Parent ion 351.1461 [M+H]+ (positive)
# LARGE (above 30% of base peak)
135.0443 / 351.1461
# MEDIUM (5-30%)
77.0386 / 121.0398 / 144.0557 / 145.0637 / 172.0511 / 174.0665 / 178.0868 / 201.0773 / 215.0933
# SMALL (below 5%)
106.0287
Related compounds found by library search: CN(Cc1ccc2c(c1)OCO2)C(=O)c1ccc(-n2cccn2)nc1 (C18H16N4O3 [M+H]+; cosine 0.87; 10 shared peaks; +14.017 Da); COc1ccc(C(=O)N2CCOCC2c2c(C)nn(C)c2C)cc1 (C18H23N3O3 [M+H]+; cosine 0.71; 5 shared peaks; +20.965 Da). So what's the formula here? C19H18N4O3. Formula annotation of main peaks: 215.0933 C11H11N4O+; 201.0773 C10H9N4O+; 178.0868 C10H12NO2+; 174.0665 C9H8N3O+; 172.0511 C9H6N3O+; 145.0637 C10H9O+; 135.0443 C8H7O2+; 77.0386 C6H5+. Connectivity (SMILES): CCN(Cc1ccc2c(c1)OCO2)C(=O)c1ccc(-n2cccn2)nc1. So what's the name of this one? N-[(1,3-dioxaindan-5-yl)methyl]-N-ethyl-6-(1H-pyrazol-1-yl)pyridine-3-carboxamide. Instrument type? Bruker timsTOF Pro 2. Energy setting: 20/40/60 eV combined. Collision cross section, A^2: 182.2.
